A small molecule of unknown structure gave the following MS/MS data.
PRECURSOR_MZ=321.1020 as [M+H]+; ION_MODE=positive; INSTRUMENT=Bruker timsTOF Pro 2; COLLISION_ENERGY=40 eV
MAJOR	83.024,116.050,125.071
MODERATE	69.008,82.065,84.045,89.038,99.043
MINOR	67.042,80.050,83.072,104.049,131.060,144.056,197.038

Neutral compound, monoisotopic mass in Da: 320.0943
Precursor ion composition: C14H17N4O3S+
Exercise: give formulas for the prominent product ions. 125.071 C6H9N2O+; 116.050 C8H6N+; 89.038 C7H5+; 83.024 C3H3N2O+; 69.008 C2HN2O+
Assignment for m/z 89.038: C7H5+
Interpret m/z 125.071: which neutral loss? C8H8N2O2S
Elemental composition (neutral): C14H16N4O3S
Double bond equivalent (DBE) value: 9
Which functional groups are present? aniline nitrogen; nitrile; sulfonamide; benzene ring
Resolved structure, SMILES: Cc1cccc(S(=O)(=O)Nc2nnc(CC(C)C)o2)c1C#N
